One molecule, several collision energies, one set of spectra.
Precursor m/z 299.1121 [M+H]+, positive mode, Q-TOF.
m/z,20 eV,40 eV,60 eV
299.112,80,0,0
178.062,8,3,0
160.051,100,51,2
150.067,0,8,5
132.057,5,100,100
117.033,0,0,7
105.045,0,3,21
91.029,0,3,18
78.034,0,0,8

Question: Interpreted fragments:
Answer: 160.051 C8H6N3O+
Question: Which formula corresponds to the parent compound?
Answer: C13H13F3N4O
Question: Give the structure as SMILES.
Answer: CN(C(=O)c1ccnc2c1ncn2C)C1(C(F)(F)F)CC1
